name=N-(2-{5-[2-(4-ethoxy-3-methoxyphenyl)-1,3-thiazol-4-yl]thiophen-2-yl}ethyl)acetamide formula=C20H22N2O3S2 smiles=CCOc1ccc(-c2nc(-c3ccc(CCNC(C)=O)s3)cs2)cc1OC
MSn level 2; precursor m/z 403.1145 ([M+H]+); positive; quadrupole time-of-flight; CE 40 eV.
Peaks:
+++ (>30%): m/z 344.0782 [C18H18NO2S2+]
++ (5-30%): m/z 166.9991,301.0232 [C15H11NO2S2+],314.0311 [C16H12NO2S2+],315.0370 [C16H13NO2S2+],316.0461 [C16H14NO2S2+],332.0778 [C17H18NO2S2+],346.0750
